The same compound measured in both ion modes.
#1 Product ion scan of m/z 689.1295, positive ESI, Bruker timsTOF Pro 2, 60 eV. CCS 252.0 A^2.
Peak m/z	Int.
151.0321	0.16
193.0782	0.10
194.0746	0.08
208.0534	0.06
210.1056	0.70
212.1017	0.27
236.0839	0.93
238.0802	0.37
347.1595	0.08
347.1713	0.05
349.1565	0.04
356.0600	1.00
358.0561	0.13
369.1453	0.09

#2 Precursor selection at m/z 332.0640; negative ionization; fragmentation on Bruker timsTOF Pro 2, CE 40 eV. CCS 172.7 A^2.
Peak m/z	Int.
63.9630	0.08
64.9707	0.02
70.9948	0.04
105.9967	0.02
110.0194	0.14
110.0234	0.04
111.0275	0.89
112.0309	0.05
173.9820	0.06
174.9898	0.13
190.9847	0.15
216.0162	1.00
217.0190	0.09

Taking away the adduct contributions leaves 333.0701 from 689.1295 as [2M+Na]+; 333.0713 from 332.0640 as [M-H]-.
Formula	C13H19NO5S2
Fragments	from the [2M+Na]+ precursor, 356.0600 C13H19NNaO5S2+
Smiles	Cc1cc(C)c(S(=O)(=O)N2CC(C)(C)OCC2C(=O)O)s1
